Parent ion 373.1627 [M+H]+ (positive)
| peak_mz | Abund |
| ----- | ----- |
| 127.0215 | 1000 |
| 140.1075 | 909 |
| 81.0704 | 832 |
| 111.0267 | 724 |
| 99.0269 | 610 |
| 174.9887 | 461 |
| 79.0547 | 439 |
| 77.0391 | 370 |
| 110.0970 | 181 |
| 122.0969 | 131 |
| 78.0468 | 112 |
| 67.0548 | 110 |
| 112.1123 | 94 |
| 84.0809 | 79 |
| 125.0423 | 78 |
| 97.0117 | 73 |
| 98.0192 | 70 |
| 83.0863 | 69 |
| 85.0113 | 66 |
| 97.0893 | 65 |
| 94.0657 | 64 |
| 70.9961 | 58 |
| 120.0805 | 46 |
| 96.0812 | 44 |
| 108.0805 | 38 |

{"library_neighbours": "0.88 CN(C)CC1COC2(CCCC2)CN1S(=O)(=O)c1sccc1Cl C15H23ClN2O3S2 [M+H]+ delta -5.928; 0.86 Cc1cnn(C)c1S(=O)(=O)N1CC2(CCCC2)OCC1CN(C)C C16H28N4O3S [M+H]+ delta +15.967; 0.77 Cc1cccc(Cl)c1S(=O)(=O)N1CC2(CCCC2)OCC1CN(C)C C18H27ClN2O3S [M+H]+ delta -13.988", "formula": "C17H28N2O3S2", "fragments": "174.9887 C6H7O2S2+; 140.1075 C8H14NO+; 111.0267 C6H7S+; 110.0970 C7H12N+; 99.0269 C5H7S+; 81.0704 C6H9+; 79.0547 C6H7+; 77.0391 C6H5+", "name": "({9-[(3,5-dimethylthiophen-2-yl)sulfonyl]-6-oxa-9-azaspiro[4.5]decan-8-yl}methyl)dimethylamine", "smiles": "N1(S(=O)(=O)c2sc(C)cc2C)CC2(CCCC2)OCC1CN(C)C", "instrument": "Bruker timsTOF Pro 2", "collision_energy": "60 eV"}
